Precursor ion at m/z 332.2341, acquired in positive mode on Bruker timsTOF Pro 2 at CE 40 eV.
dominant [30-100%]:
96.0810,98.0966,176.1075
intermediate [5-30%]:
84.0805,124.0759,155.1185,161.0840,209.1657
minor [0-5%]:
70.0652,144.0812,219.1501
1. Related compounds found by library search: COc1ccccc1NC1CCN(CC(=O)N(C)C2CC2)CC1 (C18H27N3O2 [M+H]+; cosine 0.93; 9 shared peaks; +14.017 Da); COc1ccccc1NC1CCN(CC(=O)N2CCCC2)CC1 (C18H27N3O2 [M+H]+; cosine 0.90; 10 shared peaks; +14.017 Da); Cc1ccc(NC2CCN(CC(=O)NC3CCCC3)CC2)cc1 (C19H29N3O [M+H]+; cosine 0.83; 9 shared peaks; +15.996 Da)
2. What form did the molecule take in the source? [M+H]+
3. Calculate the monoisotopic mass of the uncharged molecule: 331.2260
4. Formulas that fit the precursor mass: C19H29N3O2 (+2.6 ppm), C9H27F2N9O2 (+3.8 ppm), C14H27F2N7 (-8.4 ppm), C24H29N (-9.6 ppm); 14 CHNOPSFCl formulas within 10 ppm
5. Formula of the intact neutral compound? C19H29N3O2
6. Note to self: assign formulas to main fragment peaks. 176.1075 C11H14NO+; 98.0966 C6H12N+; 96.0810 C6H10N+
7. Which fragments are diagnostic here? 84.0805 = tetrahydropyridinium (piperidine type)
8. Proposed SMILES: COc1ccccc1NC1CCN(CC(=O)N2CCCCC2)CC1
